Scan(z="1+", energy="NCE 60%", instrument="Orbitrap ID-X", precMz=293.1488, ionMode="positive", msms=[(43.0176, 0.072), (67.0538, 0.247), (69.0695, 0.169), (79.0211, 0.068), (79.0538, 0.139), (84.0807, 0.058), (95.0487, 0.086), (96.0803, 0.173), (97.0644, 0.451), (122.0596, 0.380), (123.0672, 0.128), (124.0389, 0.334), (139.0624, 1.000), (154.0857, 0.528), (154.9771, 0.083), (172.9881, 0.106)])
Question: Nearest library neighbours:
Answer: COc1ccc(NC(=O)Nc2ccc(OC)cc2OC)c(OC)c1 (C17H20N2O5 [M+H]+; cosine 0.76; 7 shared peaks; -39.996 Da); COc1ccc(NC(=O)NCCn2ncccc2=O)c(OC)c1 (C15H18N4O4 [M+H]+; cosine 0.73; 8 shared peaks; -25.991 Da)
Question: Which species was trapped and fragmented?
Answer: [M+H-H2O]+
Question: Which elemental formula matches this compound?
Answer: C15H22N2O5
Question: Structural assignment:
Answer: c1cc(OC)cc(OC)c1NC(=O)NCC1(O)CCOCC1
